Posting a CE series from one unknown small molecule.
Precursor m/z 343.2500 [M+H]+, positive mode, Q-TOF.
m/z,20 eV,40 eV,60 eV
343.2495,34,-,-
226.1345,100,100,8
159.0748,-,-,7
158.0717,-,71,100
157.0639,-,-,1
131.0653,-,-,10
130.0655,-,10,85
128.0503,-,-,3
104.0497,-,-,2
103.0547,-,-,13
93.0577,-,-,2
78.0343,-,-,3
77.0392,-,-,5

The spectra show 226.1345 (C14H16N3+) as the strongest signal at low energy, with 158.0717 (C9H8N3+) taking its place at high energy.
Question: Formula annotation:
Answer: C20H30N4O
Question: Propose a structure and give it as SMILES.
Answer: c1(CNCC(C)(O)C(C)C)cn(C2CCCC2)nc1-c1ccccn1
